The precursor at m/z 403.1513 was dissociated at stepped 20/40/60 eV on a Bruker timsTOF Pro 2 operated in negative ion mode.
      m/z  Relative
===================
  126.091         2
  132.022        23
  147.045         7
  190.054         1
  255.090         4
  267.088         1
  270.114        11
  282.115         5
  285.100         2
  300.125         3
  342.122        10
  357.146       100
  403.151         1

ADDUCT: [M+HCOO]-
FORMULA: C19H22N2O5
NEUTRAL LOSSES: CH2O2 (formic acid from the adduct) to 357.146
SMILES: COc1ccc2occ(C(=O)N3CC4COCCC4(C(=O)NC)C3)c2c1
